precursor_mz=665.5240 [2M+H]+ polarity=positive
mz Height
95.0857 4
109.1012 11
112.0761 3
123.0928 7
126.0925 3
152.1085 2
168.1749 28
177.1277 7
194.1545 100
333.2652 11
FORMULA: C19H32N4O
FRAGMENTS: 333.2652 C19H33N4O+, 194.1545 C12H20NO+, 177.1277 C12H17O+, 168.1749 C11H22N+, 123.0928 C7H11N2+, 109.1012 C8H13+, 95.0857 C7H11+
SMILES: CC(Cc1cnn(C)c1)NC(=O)N1CCCC2(CCCCC2)CC1
INSTRUMENT: Bruker timsTOF Pro 2
COLLISION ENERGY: 60 eV
CCS: 266.2
